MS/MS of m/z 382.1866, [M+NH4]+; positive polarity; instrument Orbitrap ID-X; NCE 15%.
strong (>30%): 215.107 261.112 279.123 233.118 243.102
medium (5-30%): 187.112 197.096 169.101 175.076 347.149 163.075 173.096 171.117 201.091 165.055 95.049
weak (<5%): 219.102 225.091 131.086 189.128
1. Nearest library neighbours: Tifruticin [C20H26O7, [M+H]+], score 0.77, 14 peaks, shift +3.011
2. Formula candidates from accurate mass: C19H24O7 (+1.6 ppm), C13H26F2O9 (-4.7 ppm), C11H27F2N4O3PS (+5.0 ppm); 42 CHNOPSFCl formulas within 5 ppm
3. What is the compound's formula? C19H24O7
4. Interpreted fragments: 347.149 C19H23O6+, 279.123 C15H19O5+, 261.112 C15H17O4+, 243.102 C15H15O3+, 233.118 C14H17O3+, 215.107 C14H15O2+, 197.096 C14H13O+, 187.112 C13H15O+
5. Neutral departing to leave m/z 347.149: H5NO
6. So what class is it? Lipids and lipid-like molecules > Prenol lipids > Terpene lactones
7. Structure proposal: CC(=C)C(=O)OC1CC(C)(O)C(=O)CC(O)C(C)=CC2OC(=O)C(=C)C21
